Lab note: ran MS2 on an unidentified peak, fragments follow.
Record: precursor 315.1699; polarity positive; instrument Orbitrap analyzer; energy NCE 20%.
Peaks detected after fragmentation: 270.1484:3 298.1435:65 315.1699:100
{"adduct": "[M+H]+", "neutral_losses": "H3N (ammonia) to 298.1435", "formula": "C18H22N2O3", "smiles": "Cc1ccc2c(CN3CCC(C(N)=O)CC3)cc(=O)oc2c1C", "name": "1-[(7,8-dimethyl-2-oxochromen-4-yl)methyl]piperidine-4-carboxamide"}
